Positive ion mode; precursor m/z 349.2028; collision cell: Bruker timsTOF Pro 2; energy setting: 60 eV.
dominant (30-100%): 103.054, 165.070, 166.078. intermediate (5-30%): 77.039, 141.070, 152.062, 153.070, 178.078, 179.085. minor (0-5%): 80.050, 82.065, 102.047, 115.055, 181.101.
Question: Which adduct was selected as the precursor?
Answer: [M+H]+
Question: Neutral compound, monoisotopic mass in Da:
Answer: 348.1950
Question: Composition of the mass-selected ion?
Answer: C21H25N4O+
Question: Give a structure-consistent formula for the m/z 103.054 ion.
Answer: C8H7+
Question: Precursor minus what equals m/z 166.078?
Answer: C8H15N4O
Question: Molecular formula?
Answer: C21H24N4O
Question: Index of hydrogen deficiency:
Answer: 12
Question: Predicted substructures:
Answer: methoxy; tertiary amine; benzene ring; pyrrolidine
Question: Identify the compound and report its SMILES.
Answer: COC1CN(CC(c2ccccc2)c2ccccc2)CC1c1c[nH]nn1
